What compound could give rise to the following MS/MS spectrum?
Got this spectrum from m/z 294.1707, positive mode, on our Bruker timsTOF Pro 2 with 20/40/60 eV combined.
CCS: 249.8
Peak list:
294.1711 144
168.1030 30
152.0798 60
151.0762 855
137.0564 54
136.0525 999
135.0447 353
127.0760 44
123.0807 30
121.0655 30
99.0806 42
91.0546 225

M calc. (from [M+H]+): 294.1707 - 1.0073 = 293.1634 Da
Entry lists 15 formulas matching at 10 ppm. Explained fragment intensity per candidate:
C16H23NO4 +2.4 ppm, 96%
C10H24N5O3P +6.0 ppm, 42%
C14H20FN5O -6.0 ppm, 12%
C9H20FN7O3 +7.7 ppm, 42%
C11H21F2N5O2 -9.9 ppm, 42%
Preferred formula C16H23NO4 -- +2.4 ppm, RDBE 6, strongest fragment support.
Consistent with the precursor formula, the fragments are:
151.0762 C9H11O2+, loss of C7H13NO2
136.0525 C8H8O2+, loss of C8H16NO2
135.0447 C8H7O2+, loss of C8H17NO2
127.0760 C7H11O2+, loss of C9H13NO2
123.0807 C8H11O+, loss of C8H13NO3
121.0655 C8H9O+, loss of C8H15NO3
99.0806 C6H11O+, loss of C10H13NO3
91.0546 C7H7+, loss of C9H17NO4; benzyl/tropylium
This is N-[(2,3-dimethoxyphenyl)methyl]-2-methyloxane-3-carboxamide (C16H23NO4): COc1cccc(CNC(=O)C2CCCOC2C)c1OC
